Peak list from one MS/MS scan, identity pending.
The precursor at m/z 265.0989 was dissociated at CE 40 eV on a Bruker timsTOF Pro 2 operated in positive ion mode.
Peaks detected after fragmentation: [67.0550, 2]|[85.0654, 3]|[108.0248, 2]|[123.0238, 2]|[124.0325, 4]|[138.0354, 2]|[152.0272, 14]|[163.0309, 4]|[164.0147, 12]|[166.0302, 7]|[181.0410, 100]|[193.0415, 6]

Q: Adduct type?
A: [M+H]+
Q: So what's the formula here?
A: C13H13FN2O3
Q: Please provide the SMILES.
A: O=c1c2c(F)ccc(O)c2cnn1C1CCCOC1
Q: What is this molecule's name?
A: 8-fluoro-5-hydroxy-2-(oxan-3-yl)-1,2-dihydrophthalazin-1-one
